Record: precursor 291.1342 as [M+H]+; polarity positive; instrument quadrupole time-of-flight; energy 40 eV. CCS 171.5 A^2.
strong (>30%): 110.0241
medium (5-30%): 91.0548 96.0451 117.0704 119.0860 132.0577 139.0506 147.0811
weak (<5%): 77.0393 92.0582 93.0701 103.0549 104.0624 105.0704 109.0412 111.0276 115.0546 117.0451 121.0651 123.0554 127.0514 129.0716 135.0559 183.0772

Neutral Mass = 290.1267
Precursor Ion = C15H19N2O4+
Fragments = 147.0811 C10H11O+, 119.0860 C9H11+, 117.0704 C9H9+, 110.0241 C5H4NO2+, 91.0548 C7H7+
Formula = C15H18N2O4
Rdbe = 8
Groups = amide; alcohol; benzene ring
Smiles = c1(C)cccc(OCC(O)CNC(=O)c2cc(C)on2)c1
